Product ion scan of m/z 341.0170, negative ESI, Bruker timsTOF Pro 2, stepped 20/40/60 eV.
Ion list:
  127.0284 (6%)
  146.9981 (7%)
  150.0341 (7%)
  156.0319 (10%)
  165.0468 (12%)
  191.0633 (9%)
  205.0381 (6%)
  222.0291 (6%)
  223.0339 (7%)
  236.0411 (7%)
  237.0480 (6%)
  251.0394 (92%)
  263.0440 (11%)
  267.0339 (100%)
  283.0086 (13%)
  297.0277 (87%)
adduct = [M-H]-
neutral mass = 342.0245
precursor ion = C15H9N4O2S2-
fragments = 297.0277 C14H9N4S2-; 251.0394 C13H7N4S-
formula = C15H10N4O2S2
groups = carboxylic acid, thioether, benzene ring, thiophene, pyrimidine
smiles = O=C(O)CSc1nc2ccccc2c2nc(-c3ccsc3)nn12
